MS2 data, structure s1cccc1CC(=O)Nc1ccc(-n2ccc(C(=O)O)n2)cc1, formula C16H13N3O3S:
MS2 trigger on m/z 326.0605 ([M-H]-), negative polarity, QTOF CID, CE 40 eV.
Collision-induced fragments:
96.0038[8] C5H4S-; 106.0546[12]; 133.0399[12]; 157.0416[17] C9H5N2O-; 157.0643[75]; 158.0726[21] C9H8N3-; 184.0516[100] C10H6N3O-; 231.0630[9]
